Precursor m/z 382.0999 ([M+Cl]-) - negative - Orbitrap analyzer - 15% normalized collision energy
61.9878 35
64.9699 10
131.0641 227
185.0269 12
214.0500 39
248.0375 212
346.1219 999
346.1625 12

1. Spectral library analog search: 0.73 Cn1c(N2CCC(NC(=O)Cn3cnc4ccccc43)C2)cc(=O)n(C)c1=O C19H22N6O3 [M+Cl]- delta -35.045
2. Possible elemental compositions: C15H15F2N7O (-0.3 ppm), C17H21N3O3S (+0.4 ppm), C9H25N5O5S2 (+2.3 ppm), C14H19F6NO2 (-4.3 ppm); 38 CHNOPSFCl formulas within 5 ppm
3. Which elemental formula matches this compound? C17H21N3O3S
4. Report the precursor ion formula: C17H21ClN3O3S-
5. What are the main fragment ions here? 346.1219 C17H20N3O3S-, 248.0375 C12H10NO3S-, 214.0500 C12H8NO3-
6. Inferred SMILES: CCN=C1SC(CC(=O)Nc2ccc(C(C)=O)cc2)C(=O)N1CC
